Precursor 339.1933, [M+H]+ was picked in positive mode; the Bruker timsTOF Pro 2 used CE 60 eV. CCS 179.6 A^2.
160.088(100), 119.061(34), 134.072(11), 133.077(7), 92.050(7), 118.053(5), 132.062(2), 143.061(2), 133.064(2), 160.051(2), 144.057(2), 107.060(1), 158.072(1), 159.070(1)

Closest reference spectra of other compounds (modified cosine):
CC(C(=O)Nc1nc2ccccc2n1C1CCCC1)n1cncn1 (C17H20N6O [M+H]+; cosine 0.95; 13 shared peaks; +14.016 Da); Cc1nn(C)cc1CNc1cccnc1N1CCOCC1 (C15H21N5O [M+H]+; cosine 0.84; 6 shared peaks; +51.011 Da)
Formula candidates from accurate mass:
C15H31O6P (+0.6 ppm), C18H22N6O (+1.5 ppm), C22H26O3 (-6.4 ppm); 36 CHNOPSFCl formulas within 10 ppm
Neutral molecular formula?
C18H22N6O
Assign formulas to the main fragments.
160.088 C9H10N3+, 134.072 C7H8N3+, 119.061 C7H7N2+, 118.053 C7H6N2+
Predicted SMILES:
CC(C(=O)Nc1nc2ccccc2n1C1CCCCC1)n1cncn1
